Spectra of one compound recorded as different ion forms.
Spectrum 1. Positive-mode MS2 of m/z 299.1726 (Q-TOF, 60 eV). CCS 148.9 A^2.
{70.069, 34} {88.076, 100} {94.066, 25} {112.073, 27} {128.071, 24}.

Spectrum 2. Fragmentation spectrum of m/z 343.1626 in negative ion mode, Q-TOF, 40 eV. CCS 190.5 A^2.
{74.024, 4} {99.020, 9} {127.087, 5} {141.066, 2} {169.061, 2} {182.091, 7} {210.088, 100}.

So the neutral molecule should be 298.1653 from 299.1726 as [M+H]+; 298.1644 from 343.1626 as [M+HCOO]-.
formula	C13H22N4O4
fragments	from the [M+HCOO]- precursor, 210.088 C9H12N3O3-, 127.087 C6H11N2O-, 99.020 C3H3N2O2-
smiles	C1CC(=O)NC(C)C1NC(=O)NCC(=O)N1CCOCC1
